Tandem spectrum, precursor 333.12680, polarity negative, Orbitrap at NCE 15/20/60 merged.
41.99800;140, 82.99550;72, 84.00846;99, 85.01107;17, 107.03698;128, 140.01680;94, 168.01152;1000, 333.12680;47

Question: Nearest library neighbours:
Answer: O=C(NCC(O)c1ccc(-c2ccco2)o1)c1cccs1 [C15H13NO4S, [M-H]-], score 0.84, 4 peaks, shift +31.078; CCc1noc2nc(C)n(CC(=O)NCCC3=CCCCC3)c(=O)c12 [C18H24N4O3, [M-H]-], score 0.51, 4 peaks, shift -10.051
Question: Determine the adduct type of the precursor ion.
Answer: [M-H]-
Question: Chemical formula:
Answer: C17H22N2O3S
Question: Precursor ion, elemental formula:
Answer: C17H21N2O3S-
Question: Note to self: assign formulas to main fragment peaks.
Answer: 168.01152 C7H6NO2S-, 140.01680 C6H6NOS-, 107.03698 C6H5NO-, 84.00846 C3H2NO2-, 82.99550 C4H3S-, 41.99800 CNO-
Question: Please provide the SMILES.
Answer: CCCCOc1ccc(NC(=O)NCC(O)c2cccs2)cc1
